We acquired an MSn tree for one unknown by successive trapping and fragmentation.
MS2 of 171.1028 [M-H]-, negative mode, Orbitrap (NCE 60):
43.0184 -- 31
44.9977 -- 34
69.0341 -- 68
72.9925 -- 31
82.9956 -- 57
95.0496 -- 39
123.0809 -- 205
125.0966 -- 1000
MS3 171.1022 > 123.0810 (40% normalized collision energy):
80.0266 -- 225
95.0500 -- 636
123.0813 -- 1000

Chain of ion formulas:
C9H15O3- -(CH4O2)-> C8H11O-
formula	C9H16O3
smiles	O=C(O)C(O)CC1CCCCC1
